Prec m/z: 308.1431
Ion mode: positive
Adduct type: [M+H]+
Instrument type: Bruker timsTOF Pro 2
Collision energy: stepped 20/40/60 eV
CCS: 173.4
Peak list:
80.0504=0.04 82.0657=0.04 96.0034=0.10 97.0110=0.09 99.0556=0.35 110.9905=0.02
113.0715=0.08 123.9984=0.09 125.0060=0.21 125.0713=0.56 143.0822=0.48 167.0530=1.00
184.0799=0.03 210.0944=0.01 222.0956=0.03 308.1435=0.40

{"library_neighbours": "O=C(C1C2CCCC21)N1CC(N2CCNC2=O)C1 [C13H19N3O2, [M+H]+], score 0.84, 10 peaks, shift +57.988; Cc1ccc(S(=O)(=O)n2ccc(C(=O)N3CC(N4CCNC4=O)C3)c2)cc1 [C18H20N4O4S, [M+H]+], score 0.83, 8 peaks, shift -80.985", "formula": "C15H21N3O2S", "fragments": "167.0530 C9H11OS+; 125.0713 C6H9N2O+; 99.0556 C4H7N2O+", "smiles": "CC(C)Cc1ccc(C(=O)N2CC(N3CCNC3=O)C2)s1", "name": "1-{1-[5-(2-methylpropyl)thiophene-2-carbonyl]azetidin-3-yl}imidazolidin-2-one"}
